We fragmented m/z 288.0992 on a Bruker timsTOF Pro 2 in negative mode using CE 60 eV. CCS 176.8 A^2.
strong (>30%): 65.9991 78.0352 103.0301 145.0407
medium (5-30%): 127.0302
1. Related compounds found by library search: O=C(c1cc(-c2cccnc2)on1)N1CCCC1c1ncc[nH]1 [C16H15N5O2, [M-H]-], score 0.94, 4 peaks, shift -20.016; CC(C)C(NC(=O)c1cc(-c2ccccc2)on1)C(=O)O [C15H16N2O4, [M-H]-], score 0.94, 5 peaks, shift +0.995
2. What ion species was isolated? [M-H]-
3. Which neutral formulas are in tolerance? C14H15N3O4 (+0.8 ppm), C8H21Cl2N5O2 (-2.6 ppm), C12H20FN3S2 (-6.2 ppm), C7H20FN5O2S2 (+7.7 ppm), C10H21ClFNO5 (-9.5 ppm); 31 CHNOPSFCl formulas within 10 ppm
4. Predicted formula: C14H15N3O4
5. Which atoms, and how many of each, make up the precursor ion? C14H14N3O4-
6. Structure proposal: c1ccncc1-c1cc(C(=O)NC(C(=O)O)C(C)C)no1
7. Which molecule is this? 3-methyl-2-{[5-(pyridin-3-yl)-1,2-oxazol-3-yl]formamido}butanoic acid
